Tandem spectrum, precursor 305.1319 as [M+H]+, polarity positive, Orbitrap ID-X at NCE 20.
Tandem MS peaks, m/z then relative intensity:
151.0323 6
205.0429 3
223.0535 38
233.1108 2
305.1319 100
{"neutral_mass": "304.1245", "precursor_ion": "C16H21N2O2S+", "fragments": "223.0535 C10H11N2O2S+; 205.0429 C10H9N2OS+; 151.0323 C7H7N2S+", "formula": "C16H20N2O2S", "rdbe": "8", "groups": "carboxylic acid; thioether; benzene ring; imidazole", "smiles": "C(CC(=O)O)Sc1nc2ccccc2n1C1CCCCC1"}
